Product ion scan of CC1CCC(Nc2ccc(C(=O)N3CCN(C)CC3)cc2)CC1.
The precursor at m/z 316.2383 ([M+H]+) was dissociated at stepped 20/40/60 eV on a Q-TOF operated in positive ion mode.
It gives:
STRONG (over 30%): m/z 216.1390 [C14H18NO+]
MEDIUM (5 to 30%): m/z 120.0449 [C7H6NO+] / 92.0500 [C6H6N+]
